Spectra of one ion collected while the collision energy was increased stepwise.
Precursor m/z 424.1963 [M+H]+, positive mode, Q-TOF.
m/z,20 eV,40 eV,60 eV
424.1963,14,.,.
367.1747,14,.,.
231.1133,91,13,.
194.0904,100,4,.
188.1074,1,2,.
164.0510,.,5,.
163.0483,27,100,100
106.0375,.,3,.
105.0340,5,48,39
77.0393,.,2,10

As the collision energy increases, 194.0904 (C7H11F3N3+) gives way to 163.0483 (C6H6F3N2+) as the dominant ion.
Identify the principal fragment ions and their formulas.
231.1133 C13H15N2O2+; 194.0904 C7H11F3N3+; 163.0483 C6H6F3N2+; 105.0340 C7H5O+
Which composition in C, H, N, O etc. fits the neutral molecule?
C20H24F3N5O2
Any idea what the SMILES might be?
CN(Cc1cn(C)nc1C(F)(F)F)C(=O)NC1CCCN(C(=O)c2ccccc2)C1
